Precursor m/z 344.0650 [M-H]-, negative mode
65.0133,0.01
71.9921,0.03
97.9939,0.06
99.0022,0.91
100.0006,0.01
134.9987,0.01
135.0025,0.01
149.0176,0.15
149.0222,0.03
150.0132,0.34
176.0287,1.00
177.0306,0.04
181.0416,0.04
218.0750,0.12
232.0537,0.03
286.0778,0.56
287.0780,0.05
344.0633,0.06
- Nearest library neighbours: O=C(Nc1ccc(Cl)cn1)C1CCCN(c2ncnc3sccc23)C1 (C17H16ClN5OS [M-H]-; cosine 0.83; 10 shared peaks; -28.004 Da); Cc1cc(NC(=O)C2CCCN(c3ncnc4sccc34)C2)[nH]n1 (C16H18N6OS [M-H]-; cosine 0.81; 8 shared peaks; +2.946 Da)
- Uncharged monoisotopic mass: 345.0718
- What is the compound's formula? C15H15N5OS2
- Write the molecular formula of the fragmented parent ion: C15H14N5OS2-
- Suggested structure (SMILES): O=C(Nc1nccs1)C1CCCN(c2ncnc3sccc23)C1
- Instrument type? Bruker timsTOF Pro 2
- CE: 40 eV
- CCS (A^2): 178.1
